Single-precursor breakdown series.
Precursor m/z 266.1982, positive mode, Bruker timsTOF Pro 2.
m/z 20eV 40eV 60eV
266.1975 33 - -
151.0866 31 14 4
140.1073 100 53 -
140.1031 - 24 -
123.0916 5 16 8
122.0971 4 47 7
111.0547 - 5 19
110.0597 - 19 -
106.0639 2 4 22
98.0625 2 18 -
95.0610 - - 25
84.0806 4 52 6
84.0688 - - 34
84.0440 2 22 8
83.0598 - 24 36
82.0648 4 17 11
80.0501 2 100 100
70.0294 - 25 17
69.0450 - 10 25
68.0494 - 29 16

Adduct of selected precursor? [M+H]+. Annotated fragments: 151.0866 C8H11N2O+; 123.0916 C7H11N2+; 111.0547 C5H7N2O+; 110.0597 C6H8NO+; 95.0610 C5H7N2+; 84.0806 C5H10N+; 84.0688 C4H8N2+; 84.0440 C4H6NO+. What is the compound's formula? C13H23N5O. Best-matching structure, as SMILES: CC(C)CCn1cc(C(=O)N2CCNC(C)C2)nn1. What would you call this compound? 3-methyl-1-[1-(3-methylbutyl)-1H-1,2,3-triazole-4-carbonyl]piperazine.
